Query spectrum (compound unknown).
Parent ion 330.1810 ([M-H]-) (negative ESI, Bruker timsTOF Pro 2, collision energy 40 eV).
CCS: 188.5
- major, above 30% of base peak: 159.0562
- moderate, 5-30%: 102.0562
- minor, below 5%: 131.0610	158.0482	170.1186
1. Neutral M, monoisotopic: 331.1896
2. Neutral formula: C18H25N3O3
3. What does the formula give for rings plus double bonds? 8
4. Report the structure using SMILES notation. CCC(OC1CCCC1)C(=O)NC(C)c1ccc2[nH]c(=O)[nH]c2c1
